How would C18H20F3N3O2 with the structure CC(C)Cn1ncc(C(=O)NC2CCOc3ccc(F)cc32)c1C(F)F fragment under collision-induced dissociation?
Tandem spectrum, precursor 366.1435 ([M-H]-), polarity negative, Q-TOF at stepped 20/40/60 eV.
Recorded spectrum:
ProductMz  Height
111.0252  179
138.0110  143
151.0565  60
173.0896  203
298.0991  119
326.1300  136
338.1111  284
366.1431  999
Collision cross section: 197.9
